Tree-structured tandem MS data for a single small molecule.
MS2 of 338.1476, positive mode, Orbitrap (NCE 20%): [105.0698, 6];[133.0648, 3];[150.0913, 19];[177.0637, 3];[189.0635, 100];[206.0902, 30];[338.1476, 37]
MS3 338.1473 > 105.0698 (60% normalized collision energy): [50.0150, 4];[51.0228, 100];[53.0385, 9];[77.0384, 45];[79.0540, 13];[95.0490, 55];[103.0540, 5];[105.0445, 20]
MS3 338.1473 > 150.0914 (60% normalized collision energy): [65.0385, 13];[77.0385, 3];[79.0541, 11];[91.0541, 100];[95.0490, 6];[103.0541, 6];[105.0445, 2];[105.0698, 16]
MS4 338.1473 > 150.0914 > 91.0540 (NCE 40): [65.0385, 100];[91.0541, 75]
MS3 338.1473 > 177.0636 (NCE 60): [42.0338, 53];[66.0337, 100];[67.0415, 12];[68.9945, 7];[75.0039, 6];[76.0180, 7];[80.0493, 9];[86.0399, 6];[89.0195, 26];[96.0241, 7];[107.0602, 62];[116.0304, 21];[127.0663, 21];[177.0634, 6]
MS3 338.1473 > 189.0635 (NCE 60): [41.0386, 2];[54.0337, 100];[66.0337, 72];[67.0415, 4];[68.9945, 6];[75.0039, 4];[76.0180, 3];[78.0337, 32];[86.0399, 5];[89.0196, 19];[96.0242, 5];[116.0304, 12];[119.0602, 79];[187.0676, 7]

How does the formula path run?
C17H19F3N3O+ -(C9H10F3N3O)-> C8H9+
C17H19F3N3O+ -(C8H7F3N2)-> C9H12NO+ -(C2H5NO)-> C7H7+
C17H19F3N3O+ -(C10H11NO)-> C7H8F3N2+
C17H19F3N3O+ -(C9H11NO)-> C8H8F3N2+
Adduct	[M+H]+
Formula	C17H18F3N3O
Smiles	Cc1cc(C(F)(F)F)nc(CCNC(=O)CCc2ccccc2)n1
